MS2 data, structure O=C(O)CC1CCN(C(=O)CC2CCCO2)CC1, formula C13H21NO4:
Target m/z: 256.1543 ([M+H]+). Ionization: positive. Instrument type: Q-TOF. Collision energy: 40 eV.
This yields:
- 67.055 | 4 <C5H7+>
- 71.050 | 21 <C4H7O+>
- 79.055 | 12 <C6H7+>
- 81.071 | 32 <C6H9+>
- 82.066 | 100 <C5H8N+>
- 83.050 | 14 <C5H7O+>
- 84.081 | 3 <C5H10N+>
- 85.065 | 38 <C5H9O+>
- 95.050 | 10 <C6H7O+>
- 96.081 | 4 <C6H10N+>
- 98.097 | 2 <C6H12N+>
- 109.065 | 7 <C7H9O+>
- 123.045 | 3 <C7H7O2+>
- 124.076 | 10 <C7H10NO+>
- 126.092 | 36 <C7H12NO+>
- 127.075 | 3 <C7H11O2+>
- 128.071 | 7 <C6H10NO2+>
- 144.102 | 94 <C7H14NO2+>
- 152.071 | 16 <C8H10NO2+>
- 170.081 | 3 <C8H12NO3+>
